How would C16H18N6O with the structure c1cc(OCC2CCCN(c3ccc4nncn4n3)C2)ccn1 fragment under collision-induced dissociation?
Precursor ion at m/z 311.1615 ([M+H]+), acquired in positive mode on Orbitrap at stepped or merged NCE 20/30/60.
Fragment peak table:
216.124:100% <C11H14N5+>
162.077:77% <C7H8N5+>
311.161:17% <C16H19N6O+>
148.062:8% <C6H6N5+>
96.044:4% <C5H6NO+>
121.051:3% <C5H5N4+>
81.070:2% <C6H9+>
